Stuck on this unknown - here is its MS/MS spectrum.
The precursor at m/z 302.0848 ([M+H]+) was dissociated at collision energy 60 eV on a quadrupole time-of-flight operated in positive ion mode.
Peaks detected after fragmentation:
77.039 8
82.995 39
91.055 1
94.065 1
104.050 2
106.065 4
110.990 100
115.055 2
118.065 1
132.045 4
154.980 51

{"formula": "C16H15NO3S", "smiles": "c1ccccc1N(CC1CC1)C(=O)c1ccc(C(=O)O)s1"}
